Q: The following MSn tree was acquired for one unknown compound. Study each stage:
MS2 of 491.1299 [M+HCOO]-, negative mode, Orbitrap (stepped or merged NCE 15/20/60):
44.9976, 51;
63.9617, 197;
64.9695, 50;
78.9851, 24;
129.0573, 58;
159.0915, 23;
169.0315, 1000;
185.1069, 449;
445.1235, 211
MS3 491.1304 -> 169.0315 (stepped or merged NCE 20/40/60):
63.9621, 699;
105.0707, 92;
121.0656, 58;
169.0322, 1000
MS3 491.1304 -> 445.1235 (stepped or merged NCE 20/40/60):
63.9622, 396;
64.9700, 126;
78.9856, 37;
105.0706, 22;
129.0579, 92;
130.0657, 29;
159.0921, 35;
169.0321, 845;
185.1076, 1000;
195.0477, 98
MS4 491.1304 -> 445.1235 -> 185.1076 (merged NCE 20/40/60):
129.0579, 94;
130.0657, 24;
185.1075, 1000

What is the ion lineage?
C23H27N2O6S2- -(CH2O2)-> C22H25N2O4S2- -(C10H12O4S2)-> C12H13N2-
{"formula": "C22H26N2O4S2", "smiles": "CCc1ccc(S(=O)(=O)C2CS(=O)(=O)CC2NCCc2c[nH]c3ccccc23)cc1"}
